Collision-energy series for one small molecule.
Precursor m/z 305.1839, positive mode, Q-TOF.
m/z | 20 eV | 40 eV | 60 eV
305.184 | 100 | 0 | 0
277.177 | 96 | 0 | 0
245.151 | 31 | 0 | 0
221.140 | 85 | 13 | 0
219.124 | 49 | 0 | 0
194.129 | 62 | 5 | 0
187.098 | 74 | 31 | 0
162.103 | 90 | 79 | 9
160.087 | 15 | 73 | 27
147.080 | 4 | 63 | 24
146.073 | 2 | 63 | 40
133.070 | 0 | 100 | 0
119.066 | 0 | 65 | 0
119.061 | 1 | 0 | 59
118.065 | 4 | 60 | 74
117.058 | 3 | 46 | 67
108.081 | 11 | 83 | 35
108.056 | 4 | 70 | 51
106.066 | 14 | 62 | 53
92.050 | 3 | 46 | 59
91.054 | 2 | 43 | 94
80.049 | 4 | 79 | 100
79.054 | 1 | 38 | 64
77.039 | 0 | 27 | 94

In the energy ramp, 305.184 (C13H21N8O+) starts as the base peak and 80.049 (C5H6N+) ends as it.
Question: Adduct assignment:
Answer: [M+H]+
Question: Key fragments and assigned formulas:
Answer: 221.140 C11H17N4O+, 219.124 C11H15N4O+, 194.129 C10H16N3O+, 187.098 C10H11N4+, 162.103 C9H12N3+, 160.087 C9H10N3+, 146.073 C8H8N3+, 119.061 C7H7N2+
Question: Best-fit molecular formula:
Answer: C13H20N8O
Question: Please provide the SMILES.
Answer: COCc1n[nH]c(C2CN(c3nnnn3C)CC2C2CC2)n1
